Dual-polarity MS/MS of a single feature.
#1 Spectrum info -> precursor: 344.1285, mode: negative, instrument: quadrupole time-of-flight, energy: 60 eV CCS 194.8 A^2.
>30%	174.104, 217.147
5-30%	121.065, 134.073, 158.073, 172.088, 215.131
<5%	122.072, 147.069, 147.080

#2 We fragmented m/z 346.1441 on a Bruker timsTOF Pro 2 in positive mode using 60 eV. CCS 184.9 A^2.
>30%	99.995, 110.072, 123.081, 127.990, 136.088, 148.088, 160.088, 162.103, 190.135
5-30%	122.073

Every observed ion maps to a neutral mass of 345.1358 from 344.1285 as [M-H]-, 345.1368 from 346.1441 as [M+H]+.
Q: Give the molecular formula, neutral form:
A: C17H20ClN5O
Q: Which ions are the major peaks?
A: from the [M-H]- precursor, 217.147 C12H17N4-; 174.104 C10H12N3-; 172.088 C10H10N3-; 158.073 C9H8N3-; 134.073 C7H8N3-
Q: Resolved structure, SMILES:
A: O=C(c1cc(Cl)c[nH]1)N1CC(c2nc(C3CC3)n[nH]2)C(C2CC2)C1
